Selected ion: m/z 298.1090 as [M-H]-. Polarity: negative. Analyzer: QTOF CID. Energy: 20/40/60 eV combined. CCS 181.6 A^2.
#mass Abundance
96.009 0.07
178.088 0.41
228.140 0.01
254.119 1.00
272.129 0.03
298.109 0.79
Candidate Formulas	C17H17NO4 (+1.7 ppm), C11H18N5O3P (+5.2 ppm), C12H17F4NO3 (+6.1 ppm), C8H22N5O3PS (-6.1 ppm); 34 CHNOPSFCl formulas within 10 ppm
Formula	C17H17NO4
Fragments	254.119 C16H16NO2-, 178.088 C10H12NO2-, 96.009 C4H2NO2-
Neutral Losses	CO2 (carbon dioxide) to 254.119
Groups	carboxylic acid, imide, benzene ring
Smiles	CC1=CC(C)C2C(=O)N(c3ccc(C(=O)O)cc3)C(=O)C2C1
